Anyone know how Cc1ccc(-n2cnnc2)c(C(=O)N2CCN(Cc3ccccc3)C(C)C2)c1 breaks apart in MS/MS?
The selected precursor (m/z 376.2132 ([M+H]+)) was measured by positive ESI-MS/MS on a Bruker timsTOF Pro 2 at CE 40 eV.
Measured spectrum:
91.0551:100 186.0670:16 159.0561:11 376.2144:9 276.1144:6 202.0984:3 249.1029:3 191.1550:2 242.1294:2
